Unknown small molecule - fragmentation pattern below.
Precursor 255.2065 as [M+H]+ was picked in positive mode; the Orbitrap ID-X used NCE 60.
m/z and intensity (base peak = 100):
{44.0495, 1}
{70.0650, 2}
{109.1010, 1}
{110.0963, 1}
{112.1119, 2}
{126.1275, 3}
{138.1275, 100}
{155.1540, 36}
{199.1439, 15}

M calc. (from [M+H]+): 255.2065 - 1.0073 = 254.1992 Da
C14H26N2O2 (-0.8 ppm, RDBE 3) is the single formula within the 5 ppm limit.
Key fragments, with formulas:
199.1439 C10H19N2O2+, loss of butene (C4H8)
155.1540 C9H19N2+, loss of a Boc group, as isobutene + CO2 (C5H8O2)
138.1275 C9H16N+, loss of C5H11NO2
126.1275 C8H16N+, loss of C6H11NO2
Matched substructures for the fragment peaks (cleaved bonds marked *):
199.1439 *OC(=O)N1CCC2(CCNCC2)CC1
155.1540 *N1CCC2(CCNCC2)CC1
138.1275 *CCC1(CC*)CCNCC1
The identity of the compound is CC(C)(C)OC(=O)N1CCC2(CCNCC2)CC1, formula C14H26N2O2.
Alternative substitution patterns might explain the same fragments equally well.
